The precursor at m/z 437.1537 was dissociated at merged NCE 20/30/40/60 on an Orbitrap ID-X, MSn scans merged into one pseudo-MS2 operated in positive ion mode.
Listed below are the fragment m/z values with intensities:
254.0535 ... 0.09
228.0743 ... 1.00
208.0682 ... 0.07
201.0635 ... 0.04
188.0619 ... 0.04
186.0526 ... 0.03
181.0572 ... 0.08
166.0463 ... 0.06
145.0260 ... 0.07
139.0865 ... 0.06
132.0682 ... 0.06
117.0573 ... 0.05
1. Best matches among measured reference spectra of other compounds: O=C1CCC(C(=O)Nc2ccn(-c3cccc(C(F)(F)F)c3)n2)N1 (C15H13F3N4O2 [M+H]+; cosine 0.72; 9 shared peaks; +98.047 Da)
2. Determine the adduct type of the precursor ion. [M+H]+
3. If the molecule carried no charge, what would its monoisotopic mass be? 436.1471
4. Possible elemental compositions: C17H30ClN4O3PS (-0.1 ppm), C16H32Cl2FN2O4P (+0.8 ppm), C13H29N2O12P (+1.4 ppm), C19H19F3N6O3 (-1.5 ppm); 116 CHNOPSFCl formulas within 5 ppm
5. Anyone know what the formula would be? C19H19F3N6O3
6. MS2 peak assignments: 254.0535 C11H7F3N3O+, 228.0743 C10H9F3N3+, 208.0682 C10H8F2N3+, 188.0619 C10H7FN3+, 145.0260 C7H4F3+, 139.0865 C7H11N2O+
7. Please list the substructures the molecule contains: imide; urea; benzene ring; pyrazole; trifluoromethyl
8. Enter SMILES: O=C(NCC1CCCC12NC(=O)NC2=O)Nc1ccn(-c2cccc(C(F)(F)F)c2)n1
